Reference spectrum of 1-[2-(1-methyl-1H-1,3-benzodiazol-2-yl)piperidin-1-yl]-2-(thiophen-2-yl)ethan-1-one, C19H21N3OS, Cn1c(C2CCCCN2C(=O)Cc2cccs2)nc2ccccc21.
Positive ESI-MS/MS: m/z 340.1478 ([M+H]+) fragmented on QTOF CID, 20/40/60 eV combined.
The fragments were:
abundant (over 30%):
133.077 [C8H9N2+],340.150 [C19H22N3OS+]
less abundant (5 to 30%):
84.082 [C5H10N+],97.012 [C5H5S+],147.093 [C9H11N2+],199.124 [C13H15N2+],216.150 [C13H18N3+]
low abundance (up to 5%):
92.050 [C6H6N+],157.077 [C10H9N2+],170.085 [C11H10N2+],171.092 [C11H11N2+],172.100 [C11H12N2+],257.075
CCS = 175.3
